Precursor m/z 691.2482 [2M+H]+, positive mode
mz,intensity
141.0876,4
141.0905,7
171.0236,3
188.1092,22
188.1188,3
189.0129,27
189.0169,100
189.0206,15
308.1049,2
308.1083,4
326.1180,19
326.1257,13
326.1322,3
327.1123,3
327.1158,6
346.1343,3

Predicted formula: C16H18F3NO4
Which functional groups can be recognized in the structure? carboxylic acid; amide; benzene ring; piperidine; aryl fluoride
Write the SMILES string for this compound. O=C(O)CCC1CCCN(C(=O)c2ccc(F)cc2OC(F)F)C1
Which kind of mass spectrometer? Bruker timsTOF Pro 2
Which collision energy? 60 eV
CCS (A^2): 234.5
